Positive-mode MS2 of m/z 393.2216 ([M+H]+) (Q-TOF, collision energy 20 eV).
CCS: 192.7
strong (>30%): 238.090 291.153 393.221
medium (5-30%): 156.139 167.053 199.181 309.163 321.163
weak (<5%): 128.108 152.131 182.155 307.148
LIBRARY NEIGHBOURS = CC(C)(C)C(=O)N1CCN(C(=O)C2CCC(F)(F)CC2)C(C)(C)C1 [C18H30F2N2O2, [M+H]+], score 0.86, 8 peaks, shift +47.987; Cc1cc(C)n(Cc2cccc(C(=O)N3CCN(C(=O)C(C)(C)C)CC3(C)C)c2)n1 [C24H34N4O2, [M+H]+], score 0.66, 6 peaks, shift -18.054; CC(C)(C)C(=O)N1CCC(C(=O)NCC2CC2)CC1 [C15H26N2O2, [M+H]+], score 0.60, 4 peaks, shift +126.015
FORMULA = C21H32N2O3S
GROUPS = amide, methoxy, thioether, benzene ring, piperazine
SMILES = COc1ccc(SC(C)C(=O)N2CCN(C(=O)C(C)(C)C)CC2(C)C)cc1
